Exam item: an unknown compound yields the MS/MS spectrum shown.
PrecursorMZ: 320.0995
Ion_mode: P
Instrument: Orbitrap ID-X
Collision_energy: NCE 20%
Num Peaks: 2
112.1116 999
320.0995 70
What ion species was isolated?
[M+H]+
What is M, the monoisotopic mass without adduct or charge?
319.0925
Which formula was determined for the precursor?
C14H18N5S2+
Write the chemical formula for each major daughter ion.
112.1116 C7H14N+
Looking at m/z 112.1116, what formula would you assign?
C7H14N+
What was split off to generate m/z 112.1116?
C7H4N4S2
What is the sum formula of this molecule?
C14H17N5S2
Note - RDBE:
9
Which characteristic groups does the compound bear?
tertiary amine, thiophene
Suggested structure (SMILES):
c1csc(-c2nn3c(CN4CCCCCC4)nnc3s2)c1
